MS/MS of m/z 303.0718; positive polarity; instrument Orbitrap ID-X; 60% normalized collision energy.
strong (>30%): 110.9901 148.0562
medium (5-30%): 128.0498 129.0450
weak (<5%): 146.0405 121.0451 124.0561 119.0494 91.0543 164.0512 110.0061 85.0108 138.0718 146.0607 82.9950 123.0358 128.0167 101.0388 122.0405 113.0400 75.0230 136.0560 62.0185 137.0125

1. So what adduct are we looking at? [M+H]+
2. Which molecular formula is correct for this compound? C14H11FN4OS
3. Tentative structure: O=C(NCc1cn(-c2ccc(F)cc2)nn1)c1cccs1
